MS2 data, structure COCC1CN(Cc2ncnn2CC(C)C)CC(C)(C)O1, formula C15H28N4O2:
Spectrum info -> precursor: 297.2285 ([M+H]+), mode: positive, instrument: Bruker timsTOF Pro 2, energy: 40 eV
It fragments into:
  Masse 172.1340 Int. 100 C9H18NO2+
  Masse 98.0970 Int. 17 C6H12N+
  Masse 140.1081 Int. 7 C8H14NO+
  Masse 85.0891 Int. 7 C5H11N+
  Masse 114.0922 Int. 5 C6H12NO+
  Masse 84.0811 Int. 5 C5H10N+
  Masse 144.1388 Int. 4 C8H18NO+
  Masse 127.1001 Int. 3
  Masse 116.0711 Int. 3 C5H10NO2+
  Masse 97.0654 Int. 2 C6H9O+
  Masse 88.0763 Int. 2 C4H10NO+
  Masse 122.0974 Int. 2 C8H12N+
